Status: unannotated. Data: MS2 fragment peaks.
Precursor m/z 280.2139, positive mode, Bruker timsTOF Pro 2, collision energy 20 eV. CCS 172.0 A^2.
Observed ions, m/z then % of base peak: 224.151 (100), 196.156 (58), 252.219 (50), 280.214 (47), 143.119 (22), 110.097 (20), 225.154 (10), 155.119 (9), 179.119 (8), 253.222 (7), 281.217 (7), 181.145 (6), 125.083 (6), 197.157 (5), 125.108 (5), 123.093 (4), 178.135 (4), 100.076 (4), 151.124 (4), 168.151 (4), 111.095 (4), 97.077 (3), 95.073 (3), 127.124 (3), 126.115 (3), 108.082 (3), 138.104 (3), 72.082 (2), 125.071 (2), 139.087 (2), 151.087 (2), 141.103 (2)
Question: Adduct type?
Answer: [M+H]+
Question: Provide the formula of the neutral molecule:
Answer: C14H25N5O
Question: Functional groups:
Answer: lactam, tertiary amine, piperazine
Question: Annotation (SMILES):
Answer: CCN1CCN(Cc2cn(C(C)(C)C)nn2)C(C)C1=O
Question: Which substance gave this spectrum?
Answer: 4-[(1-tert-butyl-1H-1,2,3-triazol-4-yl)methyl]-1-ethyl-3-methylpiperazin-2-one
